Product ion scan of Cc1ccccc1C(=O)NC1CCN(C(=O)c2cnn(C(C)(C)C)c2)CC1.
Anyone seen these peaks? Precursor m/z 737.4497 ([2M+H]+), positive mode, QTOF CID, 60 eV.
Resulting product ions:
- dominant: 151.088 / 119.050 / 95.024
- intermediate: 369.229 / 313.167
- minor: 245.130 / 219.150 / 84.081
